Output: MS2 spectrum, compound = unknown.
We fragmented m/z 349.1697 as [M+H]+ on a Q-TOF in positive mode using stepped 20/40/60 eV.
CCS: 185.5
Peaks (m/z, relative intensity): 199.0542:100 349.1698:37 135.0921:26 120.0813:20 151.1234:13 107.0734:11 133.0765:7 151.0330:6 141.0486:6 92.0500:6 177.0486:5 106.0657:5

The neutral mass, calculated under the [M+H]+ assumption, is 349.1697 - 1.0073 = 348.1624 Da.
Within 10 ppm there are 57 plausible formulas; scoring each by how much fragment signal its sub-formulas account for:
C17H21F5N2 -0.2 ppm, 91%
C17H24N4O2S +1.2 ppm, 100%
C14H25FN4O3S -2.1 ppm, 98%
C15H26FN2O4P +2.9 ppm, 94%
C15H29N2O3PS -3.5 ppm, 98%
Best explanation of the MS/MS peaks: C17H24N4O2S (+1.2 ppm, RDBE 8).
Interpretation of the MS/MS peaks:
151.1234 C9H15N2+, loss of C8H10N2O2S
151.0330 C7H7N2S+, loss of C10H18N2O2
141.0486 C6H9N2S+, loss of C11H16N2O2
135.0921 C8H11N2+, loss of C9H14N2O2S
133.0765 C8H9N2+, loss of C9H16N2O2S
120.0813 C8H10N+, loss of C9H15N3O2S
107.0734 C7H9N+, loss of C10H16N3O2S
Product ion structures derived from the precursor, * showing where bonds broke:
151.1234 *c1cn(C)nc1C1CCCC1
135.0921 *NCCc1ncccc1C
133.0765 *NCCc1ncccc1C
120.0813 *CCc1ncccc1C
Conclusion: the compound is C1CCCC1c1nn(C)cc1S(=O)(=O)NCCc1ncccc1C, formula C17H24N4O2S.
